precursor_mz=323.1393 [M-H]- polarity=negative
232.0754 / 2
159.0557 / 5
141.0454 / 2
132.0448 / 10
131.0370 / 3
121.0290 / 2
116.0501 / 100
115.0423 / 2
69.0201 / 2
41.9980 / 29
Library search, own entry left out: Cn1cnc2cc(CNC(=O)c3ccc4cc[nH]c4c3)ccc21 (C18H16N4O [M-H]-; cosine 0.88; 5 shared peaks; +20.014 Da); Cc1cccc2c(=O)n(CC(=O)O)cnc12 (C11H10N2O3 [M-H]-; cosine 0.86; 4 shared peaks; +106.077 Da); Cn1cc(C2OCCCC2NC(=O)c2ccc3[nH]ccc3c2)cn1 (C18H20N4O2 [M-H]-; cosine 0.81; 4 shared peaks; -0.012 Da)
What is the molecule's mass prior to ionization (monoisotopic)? 324.1474
Give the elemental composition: C19H20N2O3
Can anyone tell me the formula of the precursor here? C19H19N2O3-
Formula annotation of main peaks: 159.0557 C9H7N2O-; 116.0501 C8H6N-; 41.9980 CNO-
What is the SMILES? c1(C(CNC(=O)c2cc3ccccc3[nH]2)OC)cccc(OC)c1
MS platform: Orbitrap ID-X
Which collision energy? NCE 60
